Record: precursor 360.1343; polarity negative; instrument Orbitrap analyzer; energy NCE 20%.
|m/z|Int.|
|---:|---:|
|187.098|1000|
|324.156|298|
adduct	[M+Cl]-
neutral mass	325.1651
formula	C16H19N7O
precursor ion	C16H19ClN7O-
groups	nitrile, urea, pyridine, piperazine, pyrazole
smiles	CCn1cc(NC(=O)N2CCN(c3ccc(C#N)cn3)CC2)cn1
